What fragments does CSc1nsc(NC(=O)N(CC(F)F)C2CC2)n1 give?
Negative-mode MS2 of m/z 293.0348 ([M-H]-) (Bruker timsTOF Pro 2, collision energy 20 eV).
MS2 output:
145.9846:3 148.0514:4 168.0578:3 169.9852:15 170.9807:6 180.0238:11 212.9913:9 253.0231:35 273.0286:100 293.0359:22
CCS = 162.6
